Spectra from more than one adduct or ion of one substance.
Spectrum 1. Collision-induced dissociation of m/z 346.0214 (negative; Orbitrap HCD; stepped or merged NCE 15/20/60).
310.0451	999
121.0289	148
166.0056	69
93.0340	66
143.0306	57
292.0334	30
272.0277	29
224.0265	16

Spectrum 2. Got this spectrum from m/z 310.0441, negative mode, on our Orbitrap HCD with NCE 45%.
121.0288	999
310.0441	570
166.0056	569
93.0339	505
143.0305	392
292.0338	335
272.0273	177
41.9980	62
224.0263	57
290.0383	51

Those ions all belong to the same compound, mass 311.0520 from 346.0214 as [M+Cl]-, 311.0514 from 310.0441 as [M-H]-.
1. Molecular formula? C15H12ClF2NO2
2. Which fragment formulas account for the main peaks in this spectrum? from the [M+Cl]- precursor, 310.0451 C15H11ClF2NO2-, 292.0334 C15H9ClF2NO-, 121.0289 C7H5O2-, 93.0340 C6H5O-
3. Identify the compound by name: N-(5-chloro-2-methylphenyl)-4-(difluoromethoxy)benzamide
4. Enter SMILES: Cc1ccc(Cl)cc1NC(=O)c1ccc(OC(F)F)cc1
